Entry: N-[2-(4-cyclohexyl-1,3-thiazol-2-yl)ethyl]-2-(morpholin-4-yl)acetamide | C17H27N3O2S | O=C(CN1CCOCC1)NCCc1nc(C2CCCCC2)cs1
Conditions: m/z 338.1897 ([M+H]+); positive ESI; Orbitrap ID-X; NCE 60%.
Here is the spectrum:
strong (>30%): 100.0753 173.0596 194.0996
medium (5-30%): 56.0492 70.0647 150.0422 165.0658
weak (<5%): 72.0804 91.0537 115.0537 117.0695 151.0500
